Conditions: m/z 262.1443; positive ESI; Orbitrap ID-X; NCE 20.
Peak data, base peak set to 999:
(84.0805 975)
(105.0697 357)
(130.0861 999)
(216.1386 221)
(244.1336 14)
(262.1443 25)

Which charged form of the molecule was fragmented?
[M+H]+
Exact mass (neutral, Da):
261.1365
Formula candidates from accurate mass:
C8H19N7OS (-0.6 ppm), C15H19NO3 (+2.0 ppm), C12H20FNO4 (-2.3 ppm), C13H21F2NS (+2.9 ppm)
What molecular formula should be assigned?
C15H19NO3
Deduce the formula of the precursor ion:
C15H20NO3+
Which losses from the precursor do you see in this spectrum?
CH2O2 (formic acid (or H2O + CO)) to 216.1386
Which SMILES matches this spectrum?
Cc1cccc(CC(=O)NC2(C(=O)O)CCCC2)c1
